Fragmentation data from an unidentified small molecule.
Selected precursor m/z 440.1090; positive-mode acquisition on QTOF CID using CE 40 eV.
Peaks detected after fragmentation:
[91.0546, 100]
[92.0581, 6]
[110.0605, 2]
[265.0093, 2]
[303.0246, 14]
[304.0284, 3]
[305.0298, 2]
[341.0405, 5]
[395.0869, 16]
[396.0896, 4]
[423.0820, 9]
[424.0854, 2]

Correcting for [M+H]+, the parent compound comes out at 440.1090 - 1.0073 = 439.1017 Da.
Elemental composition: C21H22BrN5O, +2.2 ppm, RDBE 13.
Key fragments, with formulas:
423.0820 C21H20BrN4O+, loss of ammonia (H3N)
395.0869 C20H20BrN4+, loss of formamide (or NH3 + CO) (CH3NO)
341.0405 C16H14BrN4+, loss of C5H9NO
303.0246 C13H12BrN4+, loss of C8H11NO
91.0546 C7H7+, loss of C14H16BrN5O; benzyl/tropylium
The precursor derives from 1-[4-benzyl-5-(3-bromophenyl)-4H-1,2,4-triazol-3-yl]piperidine-4-carboxamide (C21H22BrN5O), SMILES NC(=O)C1CCN(c2nnc(-c3cccc(Br)c3)n2Cc2ccccc2)CC1.
